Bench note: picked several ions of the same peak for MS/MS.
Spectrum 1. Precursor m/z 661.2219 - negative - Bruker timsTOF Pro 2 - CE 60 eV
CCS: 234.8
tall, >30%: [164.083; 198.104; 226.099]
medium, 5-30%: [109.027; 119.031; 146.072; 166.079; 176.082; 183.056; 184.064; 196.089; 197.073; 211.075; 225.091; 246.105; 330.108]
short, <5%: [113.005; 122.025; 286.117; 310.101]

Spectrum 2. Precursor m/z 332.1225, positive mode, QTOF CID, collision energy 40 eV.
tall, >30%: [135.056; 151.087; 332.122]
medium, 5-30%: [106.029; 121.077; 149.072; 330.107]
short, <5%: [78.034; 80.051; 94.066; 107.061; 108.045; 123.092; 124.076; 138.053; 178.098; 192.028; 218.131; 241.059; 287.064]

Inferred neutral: 331.1146 from 661.2219 as [2M-H]-; 331.1152 from 332.1225 as [M+H]+
formula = C14H16F3N3O3
fragments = from the [M+H]+ precursor, 138.053 C5H7F3N+; 135.056 C7H7N2O+; 121.077 C7H9N2+; 106.029 C6H4NO+
smiles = CN(C)c1ccc(C(=O)N2CC(C(=O)O)C(C(F)(F)F)C2)cn1
